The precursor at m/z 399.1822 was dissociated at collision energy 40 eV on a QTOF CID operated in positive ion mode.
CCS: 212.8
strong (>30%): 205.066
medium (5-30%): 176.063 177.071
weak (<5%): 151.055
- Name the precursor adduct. [M+H]+
- What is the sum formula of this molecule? C24H22N4O2
- Compound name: 3-{1-[4-(2-phenylethynyl)benzoyl]piperidin-3-yl}-1H-pyrazole-5-carboxamide
- Which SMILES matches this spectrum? NC(=O)c1cc(C2CCCN(C(=O)c3ccc(C#Cc4ccccc4)cc3)C2)n[nH]1
